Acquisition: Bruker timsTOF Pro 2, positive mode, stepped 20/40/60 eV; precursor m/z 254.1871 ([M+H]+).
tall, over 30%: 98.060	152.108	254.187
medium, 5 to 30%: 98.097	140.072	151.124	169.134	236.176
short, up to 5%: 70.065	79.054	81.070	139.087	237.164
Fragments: 236.176 C13H22N3O+, 169.134 C9H17N2O+, 152.108 C9H14NO+, 151.124 C9H15N2+, 140.072 C7H10NO2+, 98.097 C6H12N+, 98.060 C5H8NO+
Neutral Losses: H2O (water) to 236.176
Diagnostic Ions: 70.065 = pyrrolinium (proline/pyrrolidine immonium)
Formula: C13H23N3O2
Rdbe: 4
Groups: amide, lactam, primary amine, piperidine
Name: 1-{3-[2-(aminomethyl)piperidin-1-yl]-3-oxopropyl}pyrrolidin-2-one
Smiles: NCC1CCCCN1C(=O)CCN1CCCC1=O
